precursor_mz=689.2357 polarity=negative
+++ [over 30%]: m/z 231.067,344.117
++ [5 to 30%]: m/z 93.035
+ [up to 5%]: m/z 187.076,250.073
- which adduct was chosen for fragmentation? [2M-H]-
- Formula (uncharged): C18H19NO6
- MS2 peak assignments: 344.117 C18H18NO6-; 187.076 C12H11O2-; 93.035 C6H5O-
- Proposed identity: 4-[5-methyl-4-(phenoxymethyl)furan-2-carbonyl]morpholine-3-carboxylic acid
- Structure, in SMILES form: Cc1oc(C(=O)N2CCOCC2C(=O)O)cc1COc1ccccc1
- Instrument: Bruker timsTOF Pro 2
- Which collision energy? 40 eV
- Collision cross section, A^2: 252.9
